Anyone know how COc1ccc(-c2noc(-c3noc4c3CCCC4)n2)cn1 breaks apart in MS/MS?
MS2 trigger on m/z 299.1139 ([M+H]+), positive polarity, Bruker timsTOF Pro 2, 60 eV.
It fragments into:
[80.0369,222]  [92.0372,360]  [103.0295,780]  [119.0244,198]  [120.0319,315]  [135.0558,999]  [136.0272,575]  [151.0509,383]
